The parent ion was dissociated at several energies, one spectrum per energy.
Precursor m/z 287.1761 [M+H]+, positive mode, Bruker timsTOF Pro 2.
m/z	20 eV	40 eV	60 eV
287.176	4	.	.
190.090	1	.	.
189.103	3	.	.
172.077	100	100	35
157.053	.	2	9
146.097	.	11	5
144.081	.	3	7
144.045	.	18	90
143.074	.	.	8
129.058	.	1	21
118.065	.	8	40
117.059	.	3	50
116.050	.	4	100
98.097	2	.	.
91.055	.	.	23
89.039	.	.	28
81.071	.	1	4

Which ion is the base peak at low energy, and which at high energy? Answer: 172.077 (C11H10NO+) and 116.050 (C8H6N+), respectively.
Formula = C17H22N2O2
Smiles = CCn1cc(C(=O)NC2(CO)CCCC2)c2ccccc21
